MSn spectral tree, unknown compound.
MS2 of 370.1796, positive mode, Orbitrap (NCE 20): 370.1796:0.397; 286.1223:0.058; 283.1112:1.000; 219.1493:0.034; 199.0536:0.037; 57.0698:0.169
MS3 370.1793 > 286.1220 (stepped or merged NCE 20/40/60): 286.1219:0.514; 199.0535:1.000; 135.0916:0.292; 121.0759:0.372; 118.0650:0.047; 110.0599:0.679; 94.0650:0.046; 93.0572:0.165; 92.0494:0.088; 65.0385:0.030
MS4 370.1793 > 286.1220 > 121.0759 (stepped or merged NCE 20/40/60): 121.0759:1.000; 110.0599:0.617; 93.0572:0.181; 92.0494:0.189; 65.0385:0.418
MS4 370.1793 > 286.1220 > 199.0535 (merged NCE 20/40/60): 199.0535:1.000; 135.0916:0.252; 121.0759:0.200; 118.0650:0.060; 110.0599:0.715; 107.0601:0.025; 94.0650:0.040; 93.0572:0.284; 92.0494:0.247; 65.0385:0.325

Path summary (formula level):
C17H28N3O4S+ -(C5H8O)-> C12H20N3O3S+ -(C5H11NO3S)-> C7H9N2+
C17H28N3O4S+ -(C5H8O)-> C12H20N3O3S+ -(C4H9NO)-> C8H11N2O2S+
Q: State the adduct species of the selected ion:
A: [M+H]+
Q: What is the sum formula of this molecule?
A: C17H27N3O4S
Q: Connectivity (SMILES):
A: CC(C)(C)C(=O)N(CCS(=O)(=O)N1CCOCC1)Cc1ccccn1
